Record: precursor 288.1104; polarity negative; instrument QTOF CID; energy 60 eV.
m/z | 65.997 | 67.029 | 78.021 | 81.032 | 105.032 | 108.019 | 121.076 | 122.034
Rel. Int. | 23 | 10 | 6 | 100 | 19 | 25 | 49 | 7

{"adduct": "[M-H]-", "formula": "C13H15N5O3", "smiles": "O=C(O)Cn1ccc(NC(=O)c2cnn(CC3CC3)c2)n1"}
